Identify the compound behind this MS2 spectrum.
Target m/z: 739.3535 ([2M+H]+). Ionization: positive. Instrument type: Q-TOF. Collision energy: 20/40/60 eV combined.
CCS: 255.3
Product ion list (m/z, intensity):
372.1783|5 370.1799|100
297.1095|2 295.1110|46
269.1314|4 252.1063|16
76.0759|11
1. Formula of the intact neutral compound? C17H27N3O4S
2. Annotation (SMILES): CCS(=O)(=O)c1ccc(N2CCC(NC(=O)NC(C)CO)CC2)cc1
